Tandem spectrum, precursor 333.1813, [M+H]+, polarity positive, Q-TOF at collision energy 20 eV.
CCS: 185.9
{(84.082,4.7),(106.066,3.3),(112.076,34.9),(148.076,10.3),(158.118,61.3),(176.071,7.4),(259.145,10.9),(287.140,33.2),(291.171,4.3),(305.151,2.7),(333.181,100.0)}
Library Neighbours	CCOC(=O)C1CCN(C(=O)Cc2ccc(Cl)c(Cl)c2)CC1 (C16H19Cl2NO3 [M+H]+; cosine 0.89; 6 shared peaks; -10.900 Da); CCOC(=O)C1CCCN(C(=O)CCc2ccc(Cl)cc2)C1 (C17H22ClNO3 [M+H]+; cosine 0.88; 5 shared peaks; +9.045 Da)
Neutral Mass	332.1736
Formula	C18H24N2O4
Fragments	291.171 C16H23N2O3+, 287.140 C16H19N2O3+, 259.145 C15H19N2O2+, 176.071 C10H10NO2+, 158.118 C8H16NO2+, 148.076 C9H10NO+, 112.076 C6H10NO+, 84.082 C5H10N+
Smiles	CCOC(=O)C1CCCN(C(=O)Cc2ccc(NC(C)=O)cc2)C1
